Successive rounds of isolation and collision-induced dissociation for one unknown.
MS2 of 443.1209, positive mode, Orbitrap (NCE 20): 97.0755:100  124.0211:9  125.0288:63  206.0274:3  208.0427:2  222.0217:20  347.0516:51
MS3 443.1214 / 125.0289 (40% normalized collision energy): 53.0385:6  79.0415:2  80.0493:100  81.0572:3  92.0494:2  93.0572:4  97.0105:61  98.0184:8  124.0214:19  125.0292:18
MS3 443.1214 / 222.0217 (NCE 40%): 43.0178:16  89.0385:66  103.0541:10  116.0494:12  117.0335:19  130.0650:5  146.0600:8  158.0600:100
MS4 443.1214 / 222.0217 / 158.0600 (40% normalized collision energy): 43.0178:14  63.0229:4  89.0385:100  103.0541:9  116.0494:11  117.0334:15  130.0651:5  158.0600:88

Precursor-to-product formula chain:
C21H23N4O3S2+, minus C15H16N3O3S gives C6H7NS+
C21H23N4O3S2+, minus C11H15N3S gives C10H8NO3S+, minus O2S gives C10H8NO+
adduct: [M+H]+
formula: C21H22N4O3S2
smiles: Cc1cc(C)n(C(CNS(=O)(=O)c2ccc(-c3coc(C)n3)cc2)c2cccs2)n1
